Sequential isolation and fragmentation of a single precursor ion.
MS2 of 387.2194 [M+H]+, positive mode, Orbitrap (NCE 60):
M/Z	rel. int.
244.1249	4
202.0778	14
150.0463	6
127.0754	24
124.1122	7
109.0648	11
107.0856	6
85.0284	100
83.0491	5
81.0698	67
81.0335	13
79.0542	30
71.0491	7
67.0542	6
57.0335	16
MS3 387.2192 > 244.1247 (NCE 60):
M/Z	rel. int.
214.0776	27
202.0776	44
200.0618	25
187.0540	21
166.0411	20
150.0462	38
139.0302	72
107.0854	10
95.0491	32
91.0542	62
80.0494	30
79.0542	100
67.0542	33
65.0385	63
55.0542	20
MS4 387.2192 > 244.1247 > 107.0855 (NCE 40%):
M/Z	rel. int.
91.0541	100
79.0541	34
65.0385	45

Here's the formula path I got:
C21H28FN4O2+ -(C7H13NO2)-> C14H15FN3+ -(C6H4FN3)-> C8H11+
1. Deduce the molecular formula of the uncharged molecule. C21H27FN4O2
2. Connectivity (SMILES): N(C(=O)CCC1CCCO1)C1(C2CCN(c3ncc(C#N)cc3F)CC2)CC1
